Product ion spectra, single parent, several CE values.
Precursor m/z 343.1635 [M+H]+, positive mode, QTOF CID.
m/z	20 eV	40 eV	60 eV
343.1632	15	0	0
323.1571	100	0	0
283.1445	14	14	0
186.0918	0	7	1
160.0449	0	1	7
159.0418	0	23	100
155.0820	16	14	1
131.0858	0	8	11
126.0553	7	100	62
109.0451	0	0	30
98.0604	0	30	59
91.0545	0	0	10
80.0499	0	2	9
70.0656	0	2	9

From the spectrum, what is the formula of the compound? C17H21F3N2O2. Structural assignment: CC(C)(CNC(=O)C1CCNC(=O)C1)c1ccc(C(F)(F)F)cc1.
